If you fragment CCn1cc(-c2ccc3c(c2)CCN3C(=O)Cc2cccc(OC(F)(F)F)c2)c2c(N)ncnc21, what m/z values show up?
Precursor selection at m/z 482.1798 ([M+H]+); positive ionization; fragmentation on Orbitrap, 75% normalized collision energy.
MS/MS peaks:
109.045: 6;
175.037: 27;
197.095: 9;
208.087: 16;
223.099: 6;
224.106: 19;
250.109: 14;
251.119: 12;
252.137: 86;
263.130: 5;
278.141: 100;
280.157: 13
